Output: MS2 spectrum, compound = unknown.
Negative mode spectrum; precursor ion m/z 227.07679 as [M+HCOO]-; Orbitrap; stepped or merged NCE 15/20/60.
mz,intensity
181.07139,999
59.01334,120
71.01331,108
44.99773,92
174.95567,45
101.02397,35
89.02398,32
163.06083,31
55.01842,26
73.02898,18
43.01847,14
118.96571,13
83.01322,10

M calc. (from [M+HCOO]-): 227.07679 - 44.9982 = 182.0786 Da
Formula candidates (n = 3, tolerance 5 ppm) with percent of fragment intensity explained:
C6H14O6 -2.5 ppm, 85%
C5H9F3N4 +3.6 ppm, 25%
C7H15FO2S +5.0 ppm, 29%
Alternative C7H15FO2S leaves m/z 163.06083 unexplained; C6H14O6 annotates it as C6H11O5-.
Consensus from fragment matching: C6H14O6 (-2.5 ppm error, RDBE 0).
Main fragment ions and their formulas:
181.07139 C6H13O6-, loss of formic acid from the adduct (CH2O2)
101.02397 C4H5O3-, loss of C3H10O5
89.02398 C3H5O3-, loss of C4H10O5
71.01331 C3H3O2-, loss of C4H12O6
59.01334 C2H3O2-, loss of C5H12O6
Everything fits OCC(O)C(O)C(O)C(O)CO, a C6H14O6 molecule.
Assigned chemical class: Carbohydrates and carbohydrate conjugates
Organisms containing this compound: Theonella swinhoei, Aronia melanocarpa, among others
